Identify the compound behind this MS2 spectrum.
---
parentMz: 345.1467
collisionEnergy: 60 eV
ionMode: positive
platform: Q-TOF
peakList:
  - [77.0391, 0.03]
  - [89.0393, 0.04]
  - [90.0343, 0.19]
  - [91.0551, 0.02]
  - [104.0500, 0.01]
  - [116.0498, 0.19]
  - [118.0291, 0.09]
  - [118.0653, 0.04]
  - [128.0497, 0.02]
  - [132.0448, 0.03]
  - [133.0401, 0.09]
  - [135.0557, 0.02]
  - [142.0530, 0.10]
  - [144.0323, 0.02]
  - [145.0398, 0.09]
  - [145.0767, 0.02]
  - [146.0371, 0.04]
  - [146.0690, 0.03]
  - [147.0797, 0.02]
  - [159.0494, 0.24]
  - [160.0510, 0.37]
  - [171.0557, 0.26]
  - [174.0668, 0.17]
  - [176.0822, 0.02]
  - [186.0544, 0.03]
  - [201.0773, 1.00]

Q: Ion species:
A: [M+H]+
Q: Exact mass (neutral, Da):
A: 344.1386
Q: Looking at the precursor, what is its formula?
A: C19H17N6O+
Q: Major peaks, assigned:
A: 201.0773 C10H9N4O+; 171.0557 C10H7N2O+; 90.0343 C6H4N+
Q: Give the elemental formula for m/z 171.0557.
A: C10H7N2O+
Q: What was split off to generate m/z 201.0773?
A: C9H8N2
Q: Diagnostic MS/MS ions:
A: 77.0391 = phenyl
Q: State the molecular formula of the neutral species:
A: C19H16N6O
Q: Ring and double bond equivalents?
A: 15
Q: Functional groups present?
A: amide, benzene ring, pyrazole
Q: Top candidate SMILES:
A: Cn1cnnc1-c1ccc(NC(=O)c2ccn(-c3ccccc3)n2)cc1
